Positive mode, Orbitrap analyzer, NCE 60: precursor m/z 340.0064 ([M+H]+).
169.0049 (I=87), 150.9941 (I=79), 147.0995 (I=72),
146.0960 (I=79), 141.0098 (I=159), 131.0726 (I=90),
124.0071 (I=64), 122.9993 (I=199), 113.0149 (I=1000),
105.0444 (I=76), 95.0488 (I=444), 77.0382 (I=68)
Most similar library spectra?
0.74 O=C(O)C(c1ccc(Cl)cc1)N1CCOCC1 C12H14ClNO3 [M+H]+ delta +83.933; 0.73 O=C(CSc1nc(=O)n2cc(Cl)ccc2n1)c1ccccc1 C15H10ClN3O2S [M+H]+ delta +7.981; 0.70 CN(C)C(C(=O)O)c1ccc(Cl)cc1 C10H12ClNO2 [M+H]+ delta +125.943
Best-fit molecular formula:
C11H14ClNO5S2
Assign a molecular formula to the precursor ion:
C11H15ClNO5S2+
Annotate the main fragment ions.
169.0049 C8H6ClO2+; 150.9941 C8H4ClO+; 141.0098 C7H6ClO+; 122.9993 C7H4Cl+; 113.0149 C6H6Cl+
Resolved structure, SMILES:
[O-][S+](C)CCNS(=O)(=O)c1cc(Cl)cc(C(=O)O)c1C
